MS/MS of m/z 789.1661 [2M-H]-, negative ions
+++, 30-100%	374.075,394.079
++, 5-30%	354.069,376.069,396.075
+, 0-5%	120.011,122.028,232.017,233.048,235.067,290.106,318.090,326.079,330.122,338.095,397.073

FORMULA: C15H20ClF2N3O3S
SMILES: CC(C)NS(=O)(=O)c1ccc(Cl)c(C(=O)N2CCNCC2C(F)F)c1
INSTRUMENT: Bruker timsTOF Pro 2
COLLISION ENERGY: 60 eV
CCS: 249.0
